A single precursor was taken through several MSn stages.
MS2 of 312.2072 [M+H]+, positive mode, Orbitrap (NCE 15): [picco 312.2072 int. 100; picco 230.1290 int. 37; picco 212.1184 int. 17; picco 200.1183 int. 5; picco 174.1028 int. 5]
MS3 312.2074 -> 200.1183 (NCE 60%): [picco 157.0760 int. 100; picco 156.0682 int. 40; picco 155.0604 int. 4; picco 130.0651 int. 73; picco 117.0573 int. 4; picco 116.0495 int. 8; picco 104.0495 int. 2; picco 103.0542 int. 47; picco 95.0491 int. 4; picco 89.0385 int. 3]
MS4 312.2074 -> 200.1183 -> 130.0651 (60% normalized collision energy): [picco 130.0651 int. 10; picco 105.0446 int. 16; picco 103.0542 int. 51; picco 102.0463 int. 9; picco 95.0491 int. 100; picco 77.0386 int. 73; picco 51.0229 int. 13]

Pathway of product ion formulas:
C19H26N3O+ -(C7H12O)-> C12H14N3+ -(C3H6N2)-> C9H8N+
formula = C19H25N3O
smiles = c1ccc(-n2ccnc2)c(CNC2CCOC3(CCCC3)C2)c1
